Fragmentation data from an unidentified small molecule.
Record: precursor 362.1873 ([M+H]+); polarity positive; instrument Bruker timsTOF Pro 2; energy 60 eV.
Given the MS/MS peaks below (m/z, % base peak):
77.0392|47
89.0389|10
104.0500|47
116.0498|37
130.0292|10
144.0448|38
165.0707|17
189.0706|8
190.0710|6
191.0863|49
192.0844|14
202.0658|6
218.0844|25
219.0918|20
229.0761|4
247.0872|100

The [M+H]+ assignment implies a neutral mass of 362.1873 - 1.0073 = 361.1800 Da.
Note: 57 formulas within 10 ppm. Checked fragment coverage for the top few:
C13H25FN7O2P +2.5 ppm, 79%
C22H23N3O2 +2.8 ppm, 96%
C12H21F2N9O2 +3.9 ppm, 82%
Since C22H23N3O2 explains more fragment intensity than any rival, it was chosen (+2.8 ppm, RDBE 13).
Main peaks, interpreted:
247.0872 C16H11N2O+, loss of C6H13NO
229.0761 C16H9N2+, loss of C6H15NO2
219.0918 C15H11N2+, loss of C7H13NO2
218.0844 C15H10N2+, loss of C7H14NO2
202.0658 C15H8N+, loss of C7H16N2O2
104.0500 C7H6N+, loss of C15H18N2O2
77.0392 C6H5+, loss of C16H19N3O2; phenyl
The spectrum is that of 1-(1,3-diphenyl-1H-pyrazole-4-carbonyl)-4-methoxypiperidine, C22H23N3O2, SMILES C1CC(OC)CCN1C(=O)c1cn(-c2ccccc2)nc1-c1ccccc1.
